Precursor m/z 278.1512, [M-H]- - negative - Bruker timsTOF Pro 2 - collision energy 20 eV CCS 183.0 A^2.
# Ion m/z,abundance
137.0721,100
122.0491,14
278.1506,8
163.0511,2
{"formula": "C14H21N3O3", "fragments": "137.0721 C7H9N2O-, 122.0491 C6H6N2O-", "smiles": "Cc1cc(=O)n(C)cc1NC(=O)NC(C)C1CCCO1"}
